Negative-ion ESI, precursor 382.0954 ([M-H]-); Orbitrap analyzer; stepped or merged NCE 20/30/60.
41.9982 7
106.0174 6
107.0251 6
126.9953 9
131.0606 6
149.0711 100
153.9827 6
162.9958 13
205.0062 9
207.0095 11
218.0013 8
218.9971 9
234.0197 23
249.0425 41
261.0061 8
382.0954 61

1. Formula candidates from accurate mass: C18H14FN5O4 (-0.8 ppm), C20H18ClN3O3 (-2.6 ppm), C13H23ClF4NO3P (-3.5 ppm), C16H14ClN9O (+4.4 ppm); 70 CHNOPSFCl formulas within 5 ppm
2. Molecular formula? C20H18ClN3O3
3. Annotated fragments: 261.0061 C12H6ClN2O3-; 249.0425 C12H10ClN2O2-; 218.0013 C11H5ClNO2-; 205.0062 C11H6ClO2-; 162.9958 C9H4ClO-; 149.0711 C8H9N2O-; 126.9953 C6H4ClO-; 41.9982 CNO-
4. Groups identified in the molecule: amide, methoxy, aniline nitrogen, benzene ring, furan, aryl chloride
5. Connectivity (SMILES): COc1ccc(-c2ccc(C=NNC(=O)CNc3ccccc3)o2)cc1Cl
6. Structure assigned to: 2-anilino-N'-{[5-(3-chloro-4-methoxyphenyl)-2-furyl]methylene}acetohydrazide
